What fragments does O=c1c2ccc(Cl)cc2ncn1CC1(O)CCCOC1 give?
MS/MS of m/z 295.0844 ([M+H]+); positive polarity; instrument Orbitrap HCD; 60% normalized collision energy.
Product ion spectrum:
MINOR (up to 5%): m/z 163.0058 [C8H4ClN2+]
INTERMEDIATE (5 to 30%): m/z 163.9898 [C8H3ClNO+] / 138.0105 / 154.0054
DOMINANT (over 30%): m/z 181.0164 [C8H6ClN2O+]
